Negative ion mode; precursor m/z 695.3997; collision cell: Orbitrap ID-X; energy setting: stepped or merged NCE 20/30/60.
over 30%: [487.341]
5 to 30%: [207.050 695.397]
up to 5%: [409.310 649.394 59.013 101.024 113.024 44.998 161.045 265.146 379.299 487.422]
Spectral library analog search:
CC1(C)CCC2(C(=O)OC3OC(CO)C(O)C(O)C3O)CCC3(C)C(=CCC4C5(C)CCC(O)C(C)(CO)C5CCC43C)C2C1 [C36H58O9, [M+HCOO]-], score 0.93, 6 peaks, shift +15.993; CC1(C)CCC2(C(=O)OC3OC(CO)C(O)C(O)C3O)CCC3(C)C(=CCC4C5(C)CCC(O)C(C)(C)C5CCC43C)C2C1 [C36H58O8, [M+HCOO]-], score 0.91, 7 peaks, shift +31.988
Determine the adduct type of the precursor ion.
[M+HCOO]-
Neutral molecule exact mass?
650.4030
Write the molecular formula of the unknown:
C36H58O10
Please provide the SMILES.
CC1(C)CCC2(C(=O)OC3OC(CO)C(O)C(O)C3O)CCC3(C)C(=CCC4C5(C)CC(O)C(O)C(C)(CO)C5CCC43C)C2C1
Compound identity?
Arjunglucoside II
Which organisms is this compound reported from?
Combretum quadrangulare, Terminalia engleri, Terminalia chebula and others
